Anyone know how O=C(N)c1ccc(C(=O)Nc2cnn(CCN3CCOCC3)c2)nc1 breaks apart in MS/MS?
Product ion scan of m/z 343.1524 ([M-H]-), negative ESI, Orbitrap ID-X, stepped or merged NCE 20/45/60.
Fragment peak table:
41.9982	44
108.0203	18
121.0406	20
300.1472	4
343.1524	100
